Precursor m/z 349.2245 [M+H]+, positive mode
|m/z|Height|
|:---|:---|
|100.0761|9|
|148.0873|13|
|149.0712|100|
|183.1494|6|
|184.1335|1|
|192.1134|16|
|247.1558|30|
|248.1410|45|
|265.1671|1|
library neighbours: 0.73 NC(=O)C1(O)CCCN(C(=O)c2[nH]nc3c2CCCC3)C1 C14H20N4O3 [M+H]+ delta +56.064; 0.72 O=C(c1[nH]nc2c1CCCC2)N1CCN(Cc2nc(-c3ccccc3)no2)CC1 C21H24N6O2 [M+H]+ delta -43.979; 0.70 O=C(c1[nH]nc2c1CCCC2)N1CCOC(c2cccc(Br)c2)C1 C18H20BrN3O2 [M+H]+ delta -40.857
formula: C18H28N4O3
diagnostic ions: 100.0761 = methylene-morpholinium
smiles: CCCCC(=O)NCC1COCCN1C(=O)c1cc(C2CC2)n(C)n1
name: N-{[4-(5-cyclopropyl-1-methyl-1H-pyrazole-3-carbonyl)morpholin-3-yl]methyl}pentanamide
instrument: Bruker timsTOF Pro 2
collision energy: 40 eV
ccs: 189.5
